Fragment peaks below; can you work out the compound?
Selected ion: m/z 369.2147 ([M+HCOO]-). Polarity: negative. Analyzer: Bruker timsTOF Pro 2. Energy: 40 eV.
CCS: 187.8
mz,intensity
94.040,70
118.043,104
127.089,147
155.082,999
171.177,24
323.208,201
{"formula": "C16H28N4O3", "groups": "amide, lactam, urea, piperidine", "smiles": "CC(C)(C)C(NC(N)=O)C(=O)N1CCC(N2CCCC2=O)CC1"}
